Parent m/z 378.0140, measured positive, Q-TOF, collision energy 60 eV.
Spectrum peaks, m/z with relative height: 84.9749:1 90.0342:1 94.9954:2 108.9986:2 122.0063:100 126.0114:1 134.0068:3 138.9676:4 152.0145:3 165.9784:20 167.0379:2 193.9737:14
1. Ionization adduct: [M+H]+
2. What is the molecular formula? C16H12ClN3O2S2
3. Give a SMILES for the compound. CNC(=O)c1ccc(Cl)c(NC(=O)c2csc(-c3cccs3)n2)c1
4. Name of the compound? N-[2-chloro-5-(methylcarbamoyl)phenyl]-2-(thiophen-2-yl)-1,3-thiazole-4-carboxamide
